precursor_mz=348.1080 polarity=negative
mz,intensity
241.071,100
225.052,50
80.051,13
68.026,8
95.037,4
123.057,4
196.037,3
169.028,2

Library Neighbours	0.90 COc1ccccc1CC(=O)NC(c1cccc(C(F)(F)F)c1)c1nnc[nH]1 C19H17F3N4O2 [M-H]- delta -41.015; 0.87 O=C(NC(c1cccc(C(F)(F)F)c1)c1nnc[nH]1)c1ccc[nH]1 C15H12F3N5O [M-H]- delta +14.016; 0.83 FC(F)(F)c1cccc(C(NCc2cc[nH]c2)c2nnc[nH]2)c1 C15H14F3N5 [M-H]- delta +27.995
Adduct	[M-H]-
Formula	C16H14F3N5O
Fragments	241.071 C10H8F3N4-, 123.057 C6H7N2O-, 95.037 C3H3N4-, 68.026 C2H2N3-
Smiles	Cc1[nH]ccc1C(=O)NC(c1cccc(C(F)(F)F)c1)c1nnc[nH]1
Instrument	Bruker timsTOF Pro 2
Collision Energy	40 eV
Ccs	183.3
